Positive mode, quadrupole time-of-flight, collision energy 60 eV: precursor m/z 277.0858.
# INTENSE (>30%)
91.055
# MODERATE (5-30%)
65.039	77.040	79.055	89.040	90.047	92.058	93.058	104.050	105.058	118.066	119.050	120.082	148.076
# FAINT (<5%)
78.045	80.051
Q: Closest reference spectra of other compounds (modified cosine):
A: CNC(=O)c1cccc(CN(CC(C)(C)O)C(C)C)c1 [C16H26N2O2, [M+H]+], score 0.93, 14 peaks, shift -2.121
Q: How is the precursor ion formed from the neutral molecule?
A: [M+H]+
Q: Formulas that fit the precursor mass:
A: C13H13ClN4O (+2.7 ppm), C8H18FO7P (+4.0 ppm), C8H13FN6O2S (-7.1 ppm); 43 CHNOPSFCl formulas within 10 ppm
Q: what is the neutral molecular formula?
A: C13H13ClN4O
Q: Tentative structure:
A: CNC(=O)c1cccc(CNc2ncncc2Cl)c1
Q: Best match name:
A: 3-{[(5-chloropyrimidin-4-yl)amino]methyl}-N-methylbenzamide
